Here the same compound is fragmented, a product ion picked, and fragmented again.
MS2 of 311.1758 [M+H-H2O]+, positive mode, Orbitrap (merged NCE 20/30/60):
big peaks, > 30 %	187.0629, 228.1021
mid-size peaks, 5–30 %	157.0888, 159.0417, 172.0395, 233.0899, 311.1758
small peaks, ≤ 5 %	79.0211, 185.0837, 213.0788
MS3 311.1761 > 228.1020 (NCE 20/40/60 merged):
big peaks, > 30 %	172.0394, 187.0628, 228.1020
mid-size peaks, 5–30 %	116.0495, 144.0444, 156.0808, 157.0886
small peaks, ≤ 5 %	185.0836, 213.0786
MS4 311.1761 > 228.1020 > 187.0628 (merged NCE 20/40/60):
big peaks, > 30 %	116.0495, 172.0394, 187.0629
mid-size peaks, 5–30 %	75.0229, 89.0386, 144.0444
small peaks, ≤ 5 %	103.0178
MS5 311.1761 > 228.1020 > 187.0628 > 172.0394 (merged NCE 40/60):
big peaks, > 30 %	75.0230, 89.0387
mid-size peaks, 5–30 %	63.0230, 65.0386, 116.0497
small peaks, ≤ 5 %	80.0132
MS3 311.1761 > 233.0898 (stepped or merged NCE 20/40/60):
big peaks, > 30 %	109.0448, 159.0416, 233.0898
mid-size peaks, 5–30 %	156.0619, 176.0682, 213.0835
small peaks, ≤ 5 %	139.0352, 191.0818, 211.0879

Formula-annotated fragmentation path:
C19H23N2O2+ -(C5H9N)-> C14H14NO2+ -(C3H5)-> C11H9NO2+ -(CH3)-> C10H6NO2+
Proposed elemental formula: C19H24N2O3. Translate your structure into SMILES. COc1ccc2c(c1)c(C(=O)NCC(O)C1CC1)c(C)n2C1CC1.
